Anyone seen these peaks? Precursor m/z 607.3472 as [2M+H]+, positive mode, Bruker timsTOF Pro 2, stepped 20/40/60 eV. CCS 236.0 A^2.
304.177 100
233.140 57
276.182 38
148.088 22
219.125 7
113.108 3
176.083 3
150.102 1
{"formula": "C15H21N5O2", "precursor_ion": "C30H43N10O4+", "smiles": "Cc1c(-c2cc(CN3CCCNC(=O)C3C)on2)cnn1C"}
